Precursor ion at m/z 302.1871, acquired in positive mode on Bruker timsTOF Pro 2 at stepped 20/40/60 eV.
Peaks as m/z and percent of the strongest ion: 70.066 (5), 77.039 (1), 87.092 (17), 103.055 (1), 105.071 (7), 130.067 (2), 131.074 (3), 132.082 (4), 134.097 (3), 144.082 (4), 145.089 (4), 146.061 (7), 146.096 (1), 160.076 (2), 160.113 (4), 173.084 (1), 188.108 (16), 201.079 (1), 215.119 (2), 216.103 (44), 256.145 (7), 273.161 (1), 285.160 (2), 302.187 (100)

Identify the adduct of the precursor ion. [M+H]+. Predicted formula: C17H23N3O2. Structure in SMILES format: c1cc(N2CCC(C(=O)N3CCC(N)C3)C2=O)cc(C)c1C.
